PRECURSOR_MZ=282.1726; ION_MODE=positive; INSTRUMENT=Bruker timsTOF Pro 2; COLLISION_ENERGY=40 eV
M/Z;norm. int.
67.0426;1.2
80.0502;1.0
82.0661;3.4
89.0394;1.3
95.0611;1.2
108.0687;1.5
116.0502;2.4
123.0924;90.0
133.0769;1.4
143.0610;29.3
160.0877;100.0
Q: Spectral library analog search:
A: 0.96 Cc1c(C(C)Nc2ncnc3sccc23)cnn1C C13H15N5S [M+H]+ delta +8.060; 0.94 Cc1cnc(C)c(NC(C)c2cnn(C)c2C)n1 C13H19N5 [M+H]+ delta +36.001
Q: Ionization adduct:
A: [M+H]+
Q: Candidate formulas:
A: C15H24ClN3 (-2.0 ppm), C16H19N5 (+4.5 ppm), C13H23N5S (-7.4 ppm), C14H29Cl2N (-8.5 ppm); 13 CHNOPSFCl formulas within 10 ppm
Q: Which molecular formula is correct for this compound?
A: C16H19N5
Q: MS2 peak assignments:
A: 160.0877 C9H10N3+; 143.0610 C9H7N2+; 123.0924 C7H11N2+
Q: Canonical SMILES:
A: Cc1ccc2ncnc(NC(C)c3cn(C)nc3C)c2c1
